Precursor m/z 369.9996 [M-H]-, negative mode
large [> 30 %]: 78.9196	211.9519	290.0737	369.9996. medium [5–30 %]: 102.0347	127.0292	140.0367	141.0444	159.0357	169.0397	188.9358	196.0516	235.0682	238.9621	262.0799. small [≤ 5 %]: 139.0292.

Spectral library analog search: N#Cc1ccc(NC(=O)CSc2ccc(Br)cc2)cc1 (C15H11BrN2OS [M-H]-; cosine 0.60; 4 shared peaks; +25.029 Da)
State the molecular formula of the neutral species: C17H11BrFN3O
Peak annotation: 290.0737 C17H9FN3O-, 262.0799 C16H9FN3-, 238.9621 C9H5BrFN2-, 196.0516 C11H6N3O-, 169.0397 C10H5N2O-, 159.0357 C9H4FN2-, 102.0347 C7H4N-, 78.9196 Br-
What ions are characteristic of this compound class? 78.9196 = bromide
Structure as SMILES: N#Cc1ccc(-c2cnc(CNc3ccc(F)c(Br)c3)o2)cc1
MS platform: Bruker timsTOF Pro 2
Energy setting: 20/40/60 eV combined
CCS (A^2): 181.4
